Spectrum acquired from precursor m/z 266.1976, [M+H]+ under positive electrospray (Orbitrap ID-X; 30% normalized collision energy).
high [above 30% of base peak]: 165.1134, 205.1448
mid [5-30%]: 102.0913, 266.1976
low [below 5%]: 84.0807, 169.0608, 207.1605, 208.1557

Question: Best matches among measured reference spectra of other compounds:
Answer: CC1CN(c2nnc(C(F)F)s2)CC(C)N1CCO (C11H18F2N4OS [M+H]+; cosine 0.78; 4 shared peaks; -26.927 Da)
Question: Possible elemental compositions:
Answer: C13H23N5O (+0.2 ppm), C10H24FN5O2 (-4.1 ppm)
Question: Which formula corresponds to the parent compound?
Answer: C13H23N5O
Question: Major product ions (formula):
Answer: 205.1448 C11H17N4+; 165.1134 C8H13N4+; 102.0913 C5H12NO+
Question: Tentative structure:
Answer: C1C(C)N(CCO)C(C)CN1c1nnc(C)c(C)n1
